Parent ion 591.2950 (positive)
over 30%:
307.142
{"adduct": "[2M+Na]+", "neutral_mass": "284.1525", "formula": "C17H20N2O2", "fragments": "307.142 C17H20N2NaO2+", "instrument": "Bruker timsTOF Pro 2", "collision_energy": "20/40/60 eV combined", "ccs": "236.7"}
